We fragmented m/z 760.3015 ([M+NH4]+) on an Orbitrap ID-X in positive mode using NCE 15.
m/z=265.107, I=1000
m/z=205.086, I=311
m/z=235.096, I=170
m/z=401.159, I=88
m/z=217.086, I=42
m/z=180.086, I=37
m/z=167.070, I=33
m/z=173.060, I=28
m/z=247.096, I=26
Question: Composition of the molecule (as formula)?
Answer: C34H46O18
Question: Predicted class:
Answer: Lignan glycosides
Question: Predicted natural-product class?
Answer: Shikimates and Phenylpropanoids > Lignans > Furofuranoid lignans
Question: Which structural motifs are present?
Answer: alcohol, methoxy, glycoside, benzene ring
Question: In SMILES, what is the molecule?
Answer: COc1cc(C2OCC3C(c4cc(OC)c(OC5OC(CO)C(O)C(O)C5O)c(OC)c4)OCC23)cc(OC)c1OC1OC(CO)C(O)C(O)C1O
Question: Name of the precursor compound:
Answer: Liriodendrin
